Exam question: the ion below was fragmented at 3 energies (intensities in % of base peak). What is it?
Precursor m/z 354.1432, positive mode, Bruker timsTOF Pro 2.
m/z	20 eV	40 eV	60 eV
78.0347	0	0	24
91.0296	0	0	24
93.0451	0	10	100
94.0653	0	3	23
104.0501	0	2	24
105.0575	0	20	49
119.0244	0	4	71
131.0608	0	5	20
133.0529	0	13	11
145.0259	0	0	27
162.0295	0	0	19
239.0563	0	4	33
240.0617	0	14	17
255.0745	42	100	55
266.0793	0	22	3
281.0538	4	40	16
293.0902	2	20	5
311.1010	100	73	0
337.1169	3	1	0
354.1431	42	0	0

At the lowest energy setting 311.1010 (C15H14F3N2O2+) is the base peak; at the highest, 93.0451 (C5H5N2+) is.
- Precursor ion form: [M+H]+
- Determine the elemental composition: C17H18F3N3O2
- Inferred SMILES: CC(N)C(C)C(=O)Nc1ccc(Oc2ccc(C(F)(F)F)cc2)nc1
- Compound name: 3-amino-2-methyl-N-{6-[4-(trifluoromethyl)phenoxy]pyridin-3-yl}butanamide
